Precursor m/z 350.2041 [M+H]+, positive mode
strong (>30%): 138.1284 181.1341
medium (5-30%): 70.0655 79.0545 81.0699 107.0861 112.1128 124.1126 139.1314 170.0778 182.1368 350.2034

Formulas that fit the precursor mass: C19H25F2N3O (+0.7 ppm), C21H29ClFN (-1.2 ppm), C14H23N9O2 (-1.9 ppm), C16H26F3N3O2 (-2.5 ppm), C14H28FN5O2S (+5.9 ppm); 28 CHNOPSFCl formulas within 10 ppm. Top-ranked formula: C19H25F2N3O. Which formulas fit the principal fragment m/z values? 181.1341 C10H17N2O+, 170.0778 C9H10F2N+, 138.1284 C9H16N+. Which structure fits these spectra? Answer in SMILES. CN1C2CCCC1CC(NC(=O)NC1CC1c1cccc(F)c1F)C2. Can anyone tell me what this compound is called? 3-[2-(2,3-difluorophenyl)cyclopropyl]-1-{9-methyl-9-azabicyclo[3.3.1]nonan-3-yl}urea. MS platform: Bruker timsTOF Pro 2. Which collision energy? 40 eV. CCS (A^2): 185.2.
